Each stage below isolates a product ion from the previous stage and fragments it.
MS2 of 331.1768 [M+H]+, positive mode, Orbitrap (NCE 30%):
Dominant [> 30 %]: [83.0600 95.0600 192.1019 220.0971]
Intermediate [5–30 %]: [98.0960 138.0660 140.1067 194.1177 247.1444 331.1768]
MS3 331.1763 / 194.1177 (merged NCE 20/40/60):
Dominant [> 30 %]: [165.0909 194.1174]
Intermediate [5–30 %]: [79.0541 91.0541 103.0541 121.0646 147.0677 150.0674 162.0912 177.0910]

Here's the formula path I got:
C17H23N4O3+, minus C6H7N3O gives C11H16NO2+
FORMULA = C17H22N4O3
SMILES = COc1cc2c(cc1OC)CN(C(=O)NCc1cn[nH]c1C)CC2
